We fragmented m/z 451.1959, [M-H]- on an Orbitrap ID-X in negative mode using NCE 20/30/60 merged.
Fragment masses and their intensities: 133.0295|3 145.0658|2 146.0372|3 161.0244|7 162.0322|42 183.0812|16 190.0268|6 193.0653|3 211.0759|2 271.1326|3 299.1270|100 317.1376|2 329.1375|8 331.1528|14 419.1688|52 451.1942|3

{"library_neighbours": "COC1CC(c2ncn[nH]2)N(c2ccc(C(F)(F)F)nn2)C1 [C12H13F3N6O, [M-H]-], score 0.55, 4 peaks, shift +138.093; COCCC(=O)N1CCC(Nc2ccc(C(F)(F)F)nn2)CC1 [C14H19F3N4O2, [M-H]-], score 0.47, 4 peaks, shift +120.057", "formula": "C23H32O9", "precursor_ion": "C23H31O9-", "fragments": "419.1688 C22H27O8-, 331.1528 C19H23O5-, 329.1375 C19H21O5-, 299.1270 C18H19O4-, 190.0268 C10H6O4-, 162.0322 C9H6O3-, 161.0244 C9H5O3-, 146.0372 C9H6O2-", "neutral_losses": "CH4O (methanol) to 419.1688", "class": "Organic oxygen compounds > Organooxygen compounds > Carbohydrates and carbohydrate conjugates", "np_class": "Polyketides > Aromatic polyketides > Depsides", "groups": "ester; phenol; alcohol; methoxy; benzene ring", "smiles": "CCCC=CC=CCCc1cc(O)c(C2OC(CO)C(O)C(O)C2O)c(O)c1C(=O)OC", "main_genus": "Aspergillus"}
